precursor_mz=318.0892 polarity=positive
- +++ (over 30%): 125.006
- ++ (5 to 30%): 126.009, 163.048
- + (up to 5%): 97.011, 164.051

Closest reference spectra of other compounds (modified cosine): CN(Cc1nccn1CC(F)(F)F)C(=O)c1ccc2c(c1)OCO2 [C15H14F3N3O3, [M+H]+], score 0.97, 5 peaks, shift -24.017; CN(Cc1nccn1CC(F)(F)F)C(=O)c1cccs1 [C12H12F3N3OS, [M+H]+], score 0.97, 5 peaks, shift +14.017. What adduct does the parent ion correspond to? [M+H]+. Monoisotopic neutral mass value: 317.0810. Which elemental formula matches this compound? C13H14F3N3OS. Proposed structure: c1csc(C(=O)N(C)Cc2nccn2CC(F)(F)F)c1C. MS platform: Bruker timsTOF Pro 2. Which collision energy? 40 eV. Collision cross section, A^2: 166.4.
